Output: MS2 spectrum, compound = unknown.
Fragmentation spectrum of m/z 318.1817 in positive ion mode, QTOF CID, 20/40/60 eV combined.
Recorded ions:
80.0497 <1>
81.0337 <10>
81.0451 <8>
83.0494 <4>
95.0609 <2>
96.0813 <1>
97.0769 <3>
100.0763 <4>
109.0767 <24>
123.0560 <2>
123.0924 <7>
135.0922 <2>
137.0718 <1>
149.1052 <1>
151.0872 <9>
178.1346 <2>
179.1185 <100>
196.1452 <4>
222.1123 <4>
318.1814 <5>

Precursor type [M+H]+; M(neutral) = 318.1817 - 1.0073 = 317.1744 Da.
Taking C17H23N3O3 from the 23 candidates at 10 ppm (+1.5 ppm error, RDBE 8).
Fragments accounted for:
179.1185 C10H15N2O+, loss of C7H9NO2
151.0872 C8H11N2O+, loss of C9H13NO2
109.0767 C6H9N2+, loss of C11H15NO3
81.0451 C4H5N2+, loss of C13H19NO3
81.0337 C5H5O+, loss of C12H19N3O2
Fragment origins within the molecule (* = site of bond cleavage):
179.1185 *C1CCCOC1c1cnn(CC)c1
109.0767 *C(*)c1cnn(CC)c1
81.0451 *Cn1cc(*)cn1
81.0337 *Cc1ccco1
Record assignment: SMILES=CCn1cc(C2OCCCC2NC(=O)CCc2ccco2)cn1; formula=C17H23N3O3
